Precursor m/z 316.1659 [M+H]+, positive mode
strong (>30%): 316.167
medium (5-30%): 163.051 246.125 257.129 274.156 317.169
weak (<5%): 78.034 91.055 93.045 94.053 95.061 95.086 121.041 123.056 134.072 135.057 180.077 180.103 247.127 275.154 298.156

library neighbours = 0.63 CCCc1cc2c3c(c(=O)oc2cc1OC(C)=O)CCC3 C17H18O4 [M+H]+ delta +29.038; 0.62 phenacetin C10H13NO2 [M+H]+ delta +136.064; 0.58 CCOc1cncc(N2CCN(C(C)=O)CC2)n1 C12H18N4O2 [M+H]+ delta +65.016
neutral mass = 315.1583
formula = C17H21N3O3
fragments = 274.156 C15H20N3O2+; 257.129 C15H17N2O2+; 246.125 C13H16N3O2+; 163.051 C8H7N2O2+; 121.041 C6H5N2O+
groups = amide, pyridine, pyrrolidine
smiles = CC(=O)Nc1cc(C(=O)N2CC3(CCC3)C3COCC32)ccn1
instrument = Bruker timsTOF Pro 2
collision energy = stepped 20/40/60 eV
ccs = 180.9
